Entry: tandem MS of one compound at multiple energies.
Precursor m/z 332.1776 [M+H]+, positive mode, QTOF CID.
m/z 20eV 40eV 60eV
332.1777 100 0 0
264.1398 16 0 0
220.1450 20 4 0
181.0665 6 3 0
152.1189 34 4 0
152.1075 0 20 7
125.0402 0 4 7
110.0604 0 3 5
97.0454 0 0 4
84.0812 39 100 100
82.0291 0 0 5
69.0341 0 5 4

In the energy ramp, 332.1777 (C18H23FN3O2+) starts as the base peak and 84.0812 (C5H10N+) ends as it.
Q: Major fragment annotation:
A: 264.1398 C15H19FNO2+; 152.1075 C9H14NO+; 84.0812 C5H10N+
Q: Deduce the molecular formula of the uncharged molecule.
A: C18H22FN3O2
Q: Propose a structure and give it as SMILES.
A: C(COc1ccccc1F)CC(=O)N1CCCC(n2cccn2)C1
Q: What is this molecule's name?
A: 4-(2-fluorophenoxy)-1-[3-(1H-pyrazol-1-yl)piperidin-1-yl]butan-1-one
